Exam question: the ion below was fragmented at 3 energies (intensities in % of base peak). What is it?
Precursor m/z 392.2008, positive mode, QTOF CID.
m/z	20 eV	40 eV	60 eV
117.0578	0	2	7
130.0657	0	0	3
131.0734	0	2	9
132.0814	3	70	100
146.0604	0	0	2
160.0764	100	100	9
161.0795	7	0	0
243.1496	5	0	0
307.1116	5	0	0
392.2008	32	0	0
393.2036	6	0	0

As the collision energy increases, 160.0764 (C10H10NO+) gives way to 132.0814 (C9H10N+) as the dominant ion.
In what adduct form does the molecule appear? [M+H]+. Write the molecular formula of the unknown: C20H29N3O3S. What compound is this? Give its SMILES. CN1CCc2ccc(C(=O)N3CCCC(S(=O)(=O)NC4CCCC4)C3)cc21.
